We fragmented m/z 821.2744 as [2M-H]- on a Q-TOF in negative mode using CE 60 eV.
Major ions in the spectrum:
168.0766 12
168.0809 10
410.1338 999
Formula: C19H20F3N3O4
Precursor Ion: C38H39F6N6O8-
Smiles: O=C1NC(=O)C2(CCCN(C(=O)C3CC(c4ccc(OC(F)(F)F)cc4)C3)C2)N1
